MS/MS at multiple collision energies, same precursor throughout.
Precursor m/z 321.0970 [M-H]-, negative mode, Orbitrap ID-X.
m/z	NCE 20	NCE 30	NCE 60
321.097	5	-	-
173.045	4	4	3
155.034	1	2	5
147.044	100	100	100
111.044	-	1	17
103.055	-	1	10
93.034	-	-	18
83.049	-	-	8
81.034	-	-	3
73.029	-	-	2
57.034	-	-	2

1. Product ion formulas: 147.044 C9H7O2-, 111.044 C6H7O2-, 93.034 C6H5O-
2. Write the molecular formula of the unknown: C16H18O7
3. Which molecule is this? 5-O-Cinnamoylquinic acid
4. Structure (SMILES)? O=C(C=Cc1ccccc1)OC1CC(O)(C(=O)O)CC(O)C1O
